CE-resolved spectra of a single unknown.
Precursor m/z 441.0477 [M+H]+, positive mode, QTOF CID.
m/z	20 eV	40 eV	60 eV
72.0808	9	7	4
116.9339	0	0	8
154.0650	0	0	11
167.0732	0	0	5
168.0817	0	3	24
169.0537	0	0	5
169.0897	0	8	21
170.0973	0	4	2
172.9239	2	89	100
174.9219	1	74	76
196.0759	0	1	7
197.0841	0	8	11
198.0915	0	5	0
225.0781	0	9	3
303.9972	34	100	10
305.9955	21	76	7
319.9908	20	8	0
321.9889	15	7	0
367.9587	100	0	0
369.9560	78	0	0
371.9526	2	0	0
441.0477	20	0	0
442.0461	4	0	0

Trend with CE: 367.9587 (C14H11BrNO4S+) dominant early, 172.9239 (C5H2BrO2+) dominant late.
Q: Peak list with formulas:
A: 367.9587 C14H11BrNO4S+, 303.9972 C14H11BrNO2+, 172.9239 C5H2BrO2+
Q: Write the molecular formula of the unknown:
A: C18H21BrN2O4S
Q: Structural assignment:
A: c1cc(Br)oc1C(=O)N1CCCc2cc(S(=O)(=O)N(CC)CC)ccc21
Q: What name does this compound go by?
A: 1-(5-bromofuran-2-carbonyl)-N,N-diethyl-1,2,3,4-tetrahydroquinoline-6-sulfonamide
